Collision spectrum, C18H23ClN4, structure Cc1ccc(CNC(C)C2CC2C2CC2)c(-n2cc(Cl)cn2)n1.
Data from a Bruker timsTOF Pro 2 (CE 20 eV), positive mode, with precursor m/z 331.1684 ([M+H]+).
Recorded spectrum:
m/z|intensidade|atribuição
67.055|173|C5H7+
81.071|68|C6H9+
107.086|21|C8H11+
109.102|462|C8H13+
206.048|999|C10H9ClN3+
223.075|205|C10H12ClN4+
331.170|242|C18H24ClN4+
CCS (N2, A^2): 183.4
